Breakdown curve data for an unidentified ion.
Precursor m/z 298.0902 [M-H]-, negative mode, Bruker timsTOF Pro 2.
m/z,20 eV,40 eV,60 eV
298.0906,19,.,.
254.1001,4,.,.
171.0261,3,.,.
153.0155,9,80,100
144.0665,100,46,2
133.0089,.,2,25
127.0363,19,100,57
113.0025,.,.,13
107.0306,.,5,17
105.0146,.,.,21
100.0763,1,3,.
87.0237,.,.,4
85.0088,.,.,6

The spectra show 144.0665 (C6H10NO3-) as the strongest signal at low energy, with 153.0155 (C8H3F2O-) taking its place at high energy.
Q: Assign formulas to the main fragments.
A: 153.0155 C8H3F2O-, 144.0665 C6H10NO3-, 133.0089 C8H2FO-, 127.0363 C7H5F2-, 113.0025 C8HO-, 107.0306 C7H4F-, 105.0146 C7H2F-
Q: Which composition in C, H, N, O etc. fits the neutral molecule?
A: C14H15F2NO4
Q: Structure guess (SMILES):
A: O=C(O)CC1CN(C(=O)Cc2cccc(F)c2F)CCO1
